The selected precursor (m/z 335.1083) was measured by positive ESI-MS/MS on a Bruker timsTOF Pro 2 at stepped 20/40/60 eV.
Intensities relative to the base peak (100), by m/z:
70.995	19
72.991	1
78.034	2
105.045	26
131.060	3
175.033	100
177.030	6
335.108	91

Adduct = [M+H]+
Precursor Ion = C17H15N6S+
Fragments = 175.033 C9H7N2S+
Formula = C17H14N6S
Groups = aniline nitrogen; benzene ring; pyridine; thiazole
Smiles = c1ccc(-n2cnnc2NCc2csc(-c3ccccn3)n2)cc1
